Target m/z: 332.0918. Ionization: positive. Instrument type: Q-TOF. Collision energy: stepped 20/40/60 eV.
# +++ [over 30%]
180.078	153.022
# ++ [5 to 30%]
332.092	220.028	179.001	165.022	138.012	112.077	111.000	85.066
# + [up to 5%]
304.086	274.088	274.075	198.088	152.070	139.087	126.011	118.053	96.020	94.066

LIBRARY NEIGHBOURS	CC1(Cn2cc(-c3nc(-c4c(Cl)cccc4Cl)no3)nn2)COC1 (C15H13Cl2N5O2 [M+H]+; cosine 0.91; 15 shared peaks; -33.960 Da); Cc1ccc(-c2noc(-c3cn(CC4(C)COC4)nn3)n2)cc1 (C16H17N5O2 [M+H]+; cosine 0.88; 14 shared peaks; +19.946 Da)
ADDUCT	[M+H]+
FORMULA	C15H14ClN5O2
FRAGMENTS	179.001 C8H4ClN2O+; 153.022 C7H6ClN2+; 111.000 C6H4Cl+; 85.066 C5H9O+
SMILES	CC1(Cn2cc(-c3nc(-c4ccccc4Cl)no3)nn2)COC1
